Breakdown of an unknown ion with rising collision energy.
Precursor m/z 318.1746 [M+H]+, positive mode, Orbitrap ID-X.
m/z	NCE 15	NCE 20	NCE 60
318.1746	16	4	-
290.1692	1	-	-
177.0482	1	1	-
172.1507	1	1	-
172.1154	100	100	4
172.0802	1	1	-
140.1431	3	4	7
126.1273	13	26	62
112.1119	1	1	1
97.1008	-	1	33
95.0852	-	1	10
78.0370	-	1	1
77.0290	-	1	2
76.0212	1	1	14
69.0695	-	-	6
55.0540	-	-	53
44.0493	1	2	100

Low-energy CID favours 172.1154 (C9H18NS+), whereas high-energy CID favours 44.0493 (C2H6N+).
Q: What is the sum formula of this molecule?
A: C16H23N5S
Q: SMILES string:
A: c1ccc(-n2nnnc2SCCNCC2CCCCC2)cc1
